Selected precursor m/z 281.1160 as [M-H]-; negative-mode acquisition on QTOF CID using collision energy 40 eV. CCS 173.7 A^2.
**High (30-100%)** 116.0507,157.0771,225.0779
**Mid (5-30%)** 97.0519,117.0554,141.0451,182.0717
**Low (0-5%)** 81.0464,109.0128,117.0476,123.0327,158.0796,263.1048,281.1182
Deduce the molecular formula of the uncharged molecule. C14H14N6O
Major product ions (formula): 157.0771 C10H9N2-, 141.0451 C9H5N2-, 97.0519 C3H5N4-
Inferred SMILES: Cc1nn(-c2ccccc2)cc1C(=O)Nc1nncn1C
